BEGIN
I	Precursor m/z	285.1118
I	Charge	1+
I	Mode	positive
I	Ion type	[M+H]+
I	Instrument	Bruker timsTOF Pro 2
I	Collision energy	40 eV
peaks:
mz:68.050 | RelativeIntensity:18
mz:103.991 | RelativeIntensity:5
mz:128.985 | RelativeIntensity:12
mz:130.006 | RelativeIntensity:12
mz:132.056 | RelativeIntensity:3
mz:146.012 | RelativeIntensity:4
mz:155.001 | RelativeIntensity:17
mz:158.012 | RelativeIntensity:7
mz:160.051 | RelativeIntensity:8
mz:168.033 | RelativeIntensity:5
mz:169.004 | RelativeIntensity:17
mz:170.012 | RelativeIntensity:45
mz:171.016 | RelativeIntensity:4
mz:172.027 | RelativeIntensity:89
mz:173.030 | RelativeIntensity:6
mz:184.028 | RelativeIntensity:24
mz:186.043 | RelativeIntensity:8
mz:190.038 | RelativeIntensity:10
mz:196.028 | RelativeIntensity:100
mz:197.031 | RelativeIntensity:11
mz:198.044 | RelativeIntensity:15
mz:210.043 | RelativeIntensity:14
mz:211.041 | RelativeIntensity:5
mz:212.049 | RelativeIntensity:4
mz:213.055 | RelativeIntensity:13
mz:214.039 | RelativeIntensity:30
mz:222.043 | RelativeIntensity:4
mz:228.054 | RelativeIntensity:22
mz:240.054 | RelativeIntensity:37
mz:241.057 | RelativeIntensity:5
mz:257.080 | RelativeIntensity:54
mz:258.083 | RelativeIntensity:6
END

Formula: C12H17ClN4O2
Smiles: CCOc1nc(N2CCOC3CNCC32)ncc1Cl
